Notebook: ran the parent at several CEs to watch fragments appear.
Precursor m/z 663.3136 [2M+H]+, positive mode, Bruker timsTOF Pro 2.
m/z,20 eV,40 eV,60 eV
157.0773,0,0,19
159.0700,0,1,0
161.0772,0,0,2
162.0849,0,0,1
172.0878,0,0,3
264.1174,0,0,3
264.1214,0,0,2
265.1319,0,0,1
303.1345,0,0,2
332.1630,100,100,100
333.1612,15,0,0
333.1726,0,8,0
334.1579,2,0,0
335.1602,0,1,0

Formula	C18H17N7
Smiles	c1cnn(-c2ccc(CNc3ccc4nnc(C5CC5)n4n3)cc2)c1
